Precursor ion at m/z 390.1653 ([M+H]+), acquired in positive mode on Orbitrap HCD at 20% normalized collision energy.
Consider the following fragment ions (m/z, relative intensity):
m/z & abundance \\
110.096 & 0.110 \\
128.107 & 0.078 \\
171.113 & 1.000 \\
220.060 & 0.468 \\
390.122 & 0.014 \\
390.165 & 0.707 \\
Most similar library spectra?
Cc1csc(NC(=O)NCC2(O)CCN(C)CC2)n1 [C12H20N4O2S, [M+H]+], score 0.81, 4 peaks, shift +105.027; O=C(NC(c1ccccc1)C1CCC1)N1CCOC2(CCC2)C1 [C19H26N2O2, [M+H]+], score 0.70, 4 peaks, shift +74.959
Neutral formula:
C20H24FN3O2S
Substructures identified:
tertiary amine; carbamate; benzene ring; piperidine; thiazole; aryl fluoride
SMILES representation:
CC(C)(NC(=O)OC1CN2CCC1CC2)c1csc(-c2ccc(F)cc2)n1
Name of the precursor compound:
Ibiglustat
